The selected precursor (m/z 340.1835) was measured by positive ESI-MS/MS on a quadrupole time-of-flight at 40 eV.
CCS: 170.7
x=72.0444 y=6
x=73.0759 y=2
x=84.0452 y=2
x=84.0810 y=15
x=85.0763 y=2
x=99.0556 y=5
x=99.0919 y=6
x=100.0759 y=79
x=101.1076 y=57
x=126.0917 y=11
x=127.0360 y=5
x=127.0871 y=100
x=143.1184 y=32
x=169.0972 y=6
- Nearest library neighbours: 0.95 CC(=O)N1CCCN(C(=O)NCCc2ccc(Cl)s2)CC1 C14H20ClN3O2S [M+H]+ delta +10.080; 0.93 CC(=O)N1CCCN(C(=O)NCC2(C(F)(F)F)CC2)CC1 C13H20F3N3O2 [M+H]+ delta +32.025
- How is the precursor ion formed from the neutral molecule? [M+H]+
- So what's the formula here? C17H23F2N3O2
- Name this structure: 4-acetyl-N-[2-(3,4-difluorophenyl)propyl]-1,4-diazepane-1-carboxamide
- Structure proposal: Fc1ccc(C(C)CNC(=O)N2CCCN(C(C)=O)CC2)cc1F
